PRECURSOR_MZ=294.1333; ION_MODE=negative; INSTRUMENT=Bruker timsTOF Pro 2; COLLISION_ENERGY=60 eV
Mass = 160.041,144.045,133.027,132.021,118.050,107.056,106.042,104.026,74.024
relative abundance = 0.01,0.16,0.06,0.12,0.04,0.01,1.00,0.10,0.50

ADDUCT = [M-H]-
FORMULA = C15H21NO5
SMILES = CC(C)Oc1cccc(CC(=O)NC(C(=O)O)C(C)O)c1
